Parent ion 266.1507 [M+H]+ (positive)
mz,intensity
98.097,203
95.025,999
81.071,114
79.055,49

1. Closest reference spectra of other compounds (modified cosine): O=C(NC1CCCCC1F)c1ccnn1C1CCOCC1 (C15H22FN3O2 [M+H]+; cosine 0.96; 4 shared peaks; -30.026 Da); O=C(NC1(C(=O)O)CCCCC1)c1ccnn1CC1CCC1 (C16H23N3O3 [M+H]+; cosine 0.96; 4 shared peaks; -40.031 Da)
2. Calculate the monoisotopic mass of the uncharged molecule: 265.1426
3. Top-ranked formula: C13H19N3O3
4. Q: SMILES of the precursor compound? CCOC(=O)C1(NC(=O)c2cc[nH]n2)CCCCC1
5. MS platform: Bruker timsTOF Pro 2
6. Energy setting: 60 eV
